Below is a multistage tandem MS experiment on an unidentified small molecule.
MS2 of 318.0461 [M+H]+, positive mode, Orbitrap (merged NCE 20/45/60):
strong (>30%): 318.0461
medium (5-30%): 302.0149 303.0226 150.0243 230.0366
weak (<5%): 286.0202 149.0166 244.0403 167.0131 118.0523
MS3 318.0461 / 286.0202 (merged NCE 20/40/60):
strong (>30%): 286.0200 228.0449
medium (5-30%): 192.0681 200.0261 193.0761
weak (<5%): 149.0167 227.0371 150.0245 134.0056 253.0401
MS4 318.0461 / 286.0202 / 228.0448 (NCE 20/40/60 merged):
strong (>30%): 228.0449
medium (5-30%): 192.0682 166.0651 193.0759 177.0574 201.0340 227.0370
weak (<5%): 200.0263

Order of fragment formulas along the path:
C15H13ClN3OS+, minus CH4O gives C14H9ClN3S+
{"formula": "C15H12ClN3OS", "smiles": "COc1ccc(Cl)cc1-c1n[nH]c(=S)n1-c1ccccc1"}
